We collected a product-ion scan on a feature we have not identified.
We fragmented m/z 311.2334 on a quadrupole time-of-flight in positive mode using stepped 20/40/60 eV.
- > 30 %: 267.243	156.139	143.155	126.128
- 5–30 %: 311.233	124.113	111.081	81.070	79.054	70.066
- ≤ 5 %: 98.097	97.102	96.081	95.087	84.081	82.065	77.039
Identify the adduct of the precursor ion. [M+H]+. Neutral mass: 310.2256. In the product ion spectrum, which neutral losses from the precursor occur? CO2 (carbon dioxide) to 267.243. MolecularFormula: C17H30N2O3. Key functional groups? carboxylic acid, amide, tertiary amine, piperidine. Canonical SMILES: CC(NC(=O)C1(C(=O)O)CCCCCC1)C1CCN(C)CC1.
